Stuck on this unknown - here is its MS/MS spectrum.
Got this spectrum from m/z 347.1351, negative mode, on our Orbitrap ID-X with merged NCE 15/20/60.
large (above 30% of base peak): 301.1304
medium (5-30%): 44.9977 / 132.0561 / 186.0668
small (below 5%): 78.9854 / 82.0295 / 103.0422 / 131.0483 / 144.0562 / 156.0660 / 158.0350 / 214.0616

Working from [M+HCOO]-: M = 347.1351 - 44.9982 = 302.1369 Da.
18 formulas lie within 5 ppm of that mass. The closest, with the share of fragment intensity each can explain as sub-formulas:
C13H20F2N4S -2.6 ppm, 90%
C11H23FO8 -2.6 ppm, 70%
C15H18N4O3 -3.3 ppm, 97%
C7H20ClFN8O2 -4.2 ppm, 79%
For C15H18N4O3, m/z 158.0350 corresponds to C8H4N3O-; C13H20F2N4S offers no such fragment.
Of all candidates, C15H18N4O3 explains the product ions best (-3.3 ppm, RDBE 9).
My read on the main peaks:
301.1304 C15H17N4O3-, loss of formic acid from the adduct (CH2O2)
214.0616 C11H8N3O2-, loss of C5H11NO3
186.0668 C10H8N3O-, loss of C6H11NO4
132.0561 C7H6N3-, loss of C9H13NO5
131.0483 C7H5N3-, loss of C9H14NO5
Verdict: COCCN1CC(C(=O)Nc2ccc3[nH]ncc3c2)CC1=O (formula C15H18N4O3).
